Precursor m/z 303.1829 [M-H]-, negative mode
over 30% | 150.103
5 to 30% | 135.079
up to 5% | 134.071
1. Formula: C16H24N4O2
2. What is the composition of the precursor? C16H23N4O2-
3. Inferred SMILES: CC1CC1C(=O)NCCC(=O)Nc1cnc(C(C)(C)C)nc1
4. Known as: N-(2-tert-butylpyrimidin-5-yl)-3-[(2-methylcyclopropyl)formamido]propanamide
5. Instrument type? Bruker timsTOF Pro 2
6. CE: 40 eV
7. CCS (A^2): 191.1
